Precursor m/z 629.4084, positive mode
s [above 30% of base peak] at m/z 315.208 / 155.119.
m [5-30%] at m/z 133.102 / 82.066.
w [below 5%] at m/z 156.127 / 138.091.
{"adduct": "[2M+H]+", "formula": "C19H26N2O2", "smiles": "CC(C)(C(=O)NC1CCC(=O)NC12CCC2)c1ccccc1C", "name": "2-methyl-2-(2-methylphenyl)-N-{6-oxo-5-azaspiro[3.5]nonan-9-yl}propanamide", "instrument": "Bruker timsTOF Pro 2", "collision_energy": "40 eV", "ccs": "251.2"}
